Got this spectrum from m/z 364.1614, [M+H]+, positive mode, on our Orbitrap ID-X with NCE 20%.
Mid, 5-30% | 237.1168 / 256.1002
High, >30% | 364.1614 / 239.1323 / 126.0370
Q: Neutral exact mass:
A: 363.1551
Q: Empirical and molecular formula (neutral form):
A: C17H25N5S2
Q: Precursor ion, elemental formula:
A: C17H26N5S2+
Q: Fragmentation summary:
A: 239.1323 C11H19N4S+; 237.1168 C11H17N4S+; 126.0370 C6H8NS+
Q: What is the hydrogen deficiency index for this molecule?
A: 8
Q: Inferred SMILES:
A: CSc1nc(C)c(C)c(N2CCN(Cc3sc(C)nc3C)CC2)n1
